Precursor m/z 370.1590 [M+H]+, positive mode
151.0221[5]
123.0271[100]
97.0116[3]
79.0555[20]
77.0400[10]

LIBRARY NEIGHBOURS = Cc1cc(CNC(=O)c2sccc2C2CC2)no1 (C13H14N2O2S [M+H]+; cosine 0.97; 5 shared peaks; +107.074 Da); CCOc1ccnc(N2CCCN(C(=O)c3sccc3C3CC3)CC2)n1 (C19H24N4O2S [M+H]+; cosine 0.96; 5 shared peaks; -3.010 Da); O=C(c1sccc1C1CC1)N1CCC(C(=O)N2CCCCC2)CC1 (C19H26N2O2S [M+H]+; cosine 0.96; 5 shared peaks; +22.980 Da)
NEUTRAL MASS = 369.1511
FORMULA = C20H23N3O2S
PRECURSOR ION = C20H24N3O2S+
NAME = 1-(3-cyclopropylthiophene-2-carbonyl)-N-(6-methylpyridin-2-yl)piperidine-4-carboxamide
SMILES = Cc1cccc(NC(=O)C2CCN(C(=O)c3sccc3C3CC3)CC2)n1
INSTRUMENT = Bruker timsTOF Pro 2
COLLISION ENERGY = 60 eV
CCS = 184.3
